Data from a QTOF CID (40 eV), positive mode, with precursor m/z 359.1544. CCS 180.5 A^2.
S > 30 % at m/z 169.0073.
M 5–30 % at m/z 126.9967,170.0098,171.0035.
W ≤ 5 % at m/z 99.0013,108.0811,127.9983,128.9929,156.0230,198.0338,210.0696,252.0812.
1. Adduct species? [M+H]+
2. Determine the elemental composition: C18H22N4O2S
3. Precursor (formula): C18H23N4O2S+
4. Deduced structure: CC(=O)Nc1nc(C(=O)N2CCC(N(C)c3ccccc3)CC2)cs1
